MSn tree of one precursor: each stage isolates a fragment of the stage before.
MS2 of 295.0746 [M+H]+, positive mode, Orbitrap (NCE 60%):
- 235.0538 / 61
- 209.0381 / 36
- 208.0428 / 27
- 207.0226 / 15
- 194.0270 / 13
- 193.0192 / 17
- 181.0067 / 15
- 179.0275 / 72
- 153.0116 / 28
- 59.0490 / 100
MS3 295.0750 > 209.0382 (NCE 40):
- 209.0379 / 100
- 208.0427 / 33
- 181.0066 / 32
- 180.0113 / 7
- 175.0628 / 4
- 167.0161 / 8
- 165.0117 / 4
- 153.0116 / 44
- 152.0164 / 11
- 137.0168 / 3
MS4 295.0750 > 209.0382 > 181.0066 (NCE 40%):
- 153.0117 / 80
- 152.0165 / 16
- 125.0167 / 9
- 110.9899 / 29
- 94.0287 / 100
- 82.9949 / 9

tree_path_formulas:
C13H15N2O4S+ -(C4H6O2)-> C9H9N2O2S+ -(C2H4)-> C7H5N2O2S+
- Proposed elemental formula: C13H14N2O4S
- Inferred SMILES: COC(C)C(=O)Nc1nc2cc3c(cc2s1)OCCO3
